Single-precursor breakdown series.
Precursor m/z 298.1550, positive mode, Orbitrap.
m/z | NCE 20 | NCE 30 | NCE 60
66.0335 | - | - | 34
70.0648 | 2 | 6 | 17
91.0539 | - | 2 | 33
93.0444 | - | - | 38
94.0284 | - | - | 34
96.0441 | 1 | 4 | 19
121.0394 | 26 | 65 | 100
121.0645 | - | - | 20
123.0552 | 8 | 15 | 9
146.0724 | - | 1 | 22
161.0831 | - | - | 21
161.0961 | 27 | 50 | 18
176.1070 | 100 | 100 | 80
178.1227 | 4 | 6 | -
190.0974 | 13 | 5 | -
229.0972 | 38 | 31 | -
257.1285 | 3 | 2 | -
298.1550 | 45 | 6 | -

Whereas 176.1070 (C11H14NO+) is the most intense fragment under gentle conditions, 121.0394 (C6H5N2O+) prevails under harsh ones.
Question: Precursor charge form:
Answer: [M+H]+
Question: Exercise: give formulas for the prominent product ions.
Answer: 190.0974 C10H12N3O+; 176.1070 C11H14NO+; 161.0961 C11H13O+; 161.0831 C10H11NO+; 123.0552 C6H7N2O+; 121.0645 C8H9O+; 121.0394 C6H5N2O+; 96.0441 C5H6NO+
Question: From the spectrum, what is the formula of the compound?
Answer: C17H19N3O2
Question: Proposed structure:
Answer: COc1ccc(C2CCCN2C(=O)c2cncnc2C)cc1
